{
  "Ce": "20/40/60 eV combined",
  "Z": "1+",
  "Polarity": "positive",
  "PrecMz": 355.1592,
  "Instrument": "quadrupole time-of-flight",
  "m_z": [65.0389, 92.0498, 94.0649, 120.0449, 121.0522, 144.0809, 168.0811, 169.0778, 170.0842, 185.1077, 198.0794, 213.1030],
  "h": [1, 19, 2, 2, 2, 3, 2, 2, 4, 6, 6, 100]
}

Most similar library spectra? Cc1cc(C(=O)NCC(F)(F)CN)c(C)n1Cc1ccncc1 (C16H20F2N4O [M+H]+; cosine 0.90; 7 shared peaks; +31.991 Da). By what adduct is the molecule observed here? [M+H]+. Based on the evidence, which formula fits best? C19H22N4OS. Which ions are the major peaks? 213.1030 C13H13N2O+; 198.0794 C12H10N2O+; 185.1077 C12H13N2+; 170.0842 C11H10N2+; 92.0498 C6H6N+. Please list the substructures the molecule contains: amide; pyridine; thiazole. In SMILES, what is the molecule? Cc1nc(CNC(=O)c2cc(C)n(Cc3ccccn3)c2C)sc1C.
